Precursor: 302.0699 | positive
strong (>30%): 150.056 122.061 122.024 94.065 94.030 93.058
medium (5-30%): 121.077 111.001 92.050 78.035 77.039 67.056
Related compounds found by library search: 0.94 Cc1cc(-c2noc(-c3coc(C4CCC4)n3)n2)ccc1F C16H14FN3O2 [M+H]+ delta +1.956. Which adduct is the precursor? [M+H]+. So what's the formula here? C15H12ClN3O2. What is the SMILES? Clc1cccc(-c2noc(-c3coc(C4CCC4)n3)n2)c1. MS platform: Bruker timsTOF Pro 2. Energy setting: 60 eV. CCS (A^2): 173.9.
